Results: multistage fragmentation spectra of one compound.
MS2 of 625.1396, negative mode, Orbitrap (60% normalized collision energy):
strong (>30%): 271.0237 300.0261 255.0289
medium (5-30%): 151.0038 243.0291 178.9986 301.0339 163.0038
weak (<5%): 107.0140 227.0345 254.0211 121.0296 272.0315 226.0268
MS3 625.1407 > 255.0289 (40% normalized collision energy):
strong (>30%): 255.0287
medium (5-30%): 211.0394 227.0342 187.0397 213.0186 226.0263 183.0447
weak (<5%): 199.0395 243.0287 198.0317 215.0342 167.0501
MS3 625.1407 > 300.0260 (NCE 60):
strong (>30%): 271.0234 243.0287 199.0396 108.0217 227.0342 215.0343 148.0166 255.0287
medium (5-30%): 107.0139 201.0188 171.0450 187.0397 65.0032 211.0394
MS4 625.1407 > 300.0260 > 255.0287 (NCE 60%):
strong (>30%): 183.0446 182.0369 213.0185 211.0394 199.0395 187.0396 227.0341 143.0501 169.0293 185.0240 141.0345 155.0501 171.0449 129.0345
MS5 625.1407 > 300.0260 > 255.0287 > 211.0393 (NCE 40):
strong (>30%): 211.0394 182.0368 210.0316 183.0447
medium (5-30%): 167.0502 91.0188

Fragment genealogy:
C27H29O17- -(C13H22O12)-> C14H7O5-
C27H29O17- -(C12H21O10)-> C15H8O7- -(CHO2)-> C14H7O5- -(CO2)-> C13H7O3-
ADDUCT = [M-H]-
FORMULA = C27H30O17
CLASS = Flavonoid glycosides
SMILES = O=c1c(OC2OC(CO)C(OC3OC(CO)C(O)C(O)C3O)C(O)C2O)c(-c2ccc(O)c(O)c2)oc2cc(O)cc(O)c12
REPORTED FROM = Prunus persica, Prunus dulcis, among others
